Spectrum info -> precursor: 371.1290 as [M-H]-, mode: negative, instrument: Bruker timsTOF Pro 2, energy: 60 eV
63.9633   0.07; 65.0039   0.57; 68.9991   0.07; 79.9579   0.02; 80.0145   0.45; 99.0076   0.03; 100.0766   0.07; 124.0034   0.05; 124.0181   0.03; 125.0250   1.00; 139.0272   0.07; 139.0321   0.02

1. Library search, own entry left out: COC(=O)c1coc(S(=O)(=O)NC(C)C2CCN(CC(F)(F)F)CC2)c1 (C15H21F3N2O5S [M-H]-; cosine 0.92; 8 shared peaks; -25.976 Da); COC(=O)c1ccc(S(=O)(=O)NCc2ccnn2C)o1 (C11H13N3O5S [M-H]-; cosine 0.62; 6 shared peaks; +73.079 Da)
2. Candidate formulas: C16H24N2O6S (+2.1 ppm), C25H16N4 (-3.3 ppm), C18H29O2PS2 (+4.3 ppm), C13H26ClFN4O3S (-9.5 ppm); 106 CHNOPSFCl formulas within 10 ppm
3. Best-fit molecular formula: C16H24N2O6S
4. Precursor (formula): C16H23N2O6S-
5. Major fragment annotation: 125.0250 C6H5O3-, 100.0766 C5H10NO-, 65.0039 C4HO-, 63.9633 O2S-
6. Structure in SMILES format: COC(=O)c1coc(S(=O)(=O)NC2CCN(C(=O)CC(C)C)CC2)c1
